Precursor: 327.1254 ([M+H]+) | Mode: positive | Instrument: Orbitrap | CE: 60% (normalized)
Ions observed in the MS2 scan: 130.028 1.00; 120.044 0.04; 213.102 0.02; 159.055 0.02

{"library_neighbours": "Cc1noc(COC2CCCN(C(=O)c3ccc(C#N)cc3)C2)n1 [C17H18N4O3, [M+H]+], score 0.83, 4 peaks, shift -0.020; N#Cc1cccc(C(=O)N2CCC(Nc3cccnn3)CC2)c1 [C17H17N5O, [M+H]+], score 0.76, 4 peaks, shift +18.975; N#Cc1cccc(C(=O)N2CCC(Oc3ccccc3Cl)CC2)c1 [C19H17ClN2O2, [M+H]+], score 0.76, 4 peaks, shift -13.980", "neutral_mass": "326.1179", "formula": "C17H15FN4O2", "smiles": "N#Cc1cccc(C(=O)N2CCCC(Oc3ncc(F)cn3)C2)c1"}
